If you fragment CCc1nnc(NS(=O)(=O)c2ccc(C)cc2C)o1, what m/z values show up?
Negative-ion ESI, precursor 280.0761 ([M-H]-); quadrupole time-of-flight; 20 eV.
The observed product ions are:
Big peaks [30-100%] at m/z 280.077 [C12H14N3O3S-]	209.039	169.033 [C8H9O2S-].
Mid-size peaks [5-30%] at m/z 111.044.
